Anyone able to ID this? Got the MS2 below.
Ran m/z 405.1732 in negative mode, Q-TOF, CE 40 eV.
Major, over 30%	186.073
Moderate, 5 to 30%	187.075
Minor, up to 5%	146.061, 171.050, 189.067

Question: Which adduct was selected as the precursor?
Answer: [M-H]-
Question: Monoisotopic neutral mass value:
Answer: 406.1805
Question: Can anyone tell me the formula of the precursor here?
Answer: C23H22FN4O2-
Question: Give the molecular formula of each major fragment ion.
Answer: 186.073 C12H9FN-; 146.061 C9H8NO-
Question: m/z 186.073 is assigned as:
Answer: C12H9FN-
Question: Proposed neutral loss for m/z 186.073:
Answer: C11H13N3O2
Question: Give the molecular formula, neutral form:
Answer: C23H23FN4O2
Question: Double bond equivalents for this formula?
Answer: 14
Question: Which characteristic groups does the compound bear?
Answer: amide, urea, benzene ring, indole, aryl fluoride
Question: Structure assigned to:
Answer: {3-[4-(6-fluoro-1H-indol-3-yl)-1,2,3,6-tetrahydropyridin-1-yl]-3-oxo-1-phenylpropyl}urea
Question: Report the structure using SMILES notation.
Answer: NC(=O)NC(CC(=O)N1CC=C(c2c[nH]c3cc(F)ccc23)CC1)c1ccccc1
